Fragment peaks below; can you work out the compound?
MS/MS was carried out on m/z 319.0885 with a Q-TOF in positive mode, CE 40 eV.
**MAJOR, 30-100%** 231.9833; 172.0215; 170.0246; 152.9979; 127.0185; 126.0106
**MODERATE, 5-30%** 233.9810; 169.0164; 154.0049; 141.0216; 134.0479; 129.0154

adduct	[M+H]+
precursor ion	C13H20ClN2O3S+
formula	C13H19ClN2O3S
rdbe	5
smiles	CC(C)C(C)NC(=O)c1ccc(Cl)c(NS(C)(=O)=O)c1
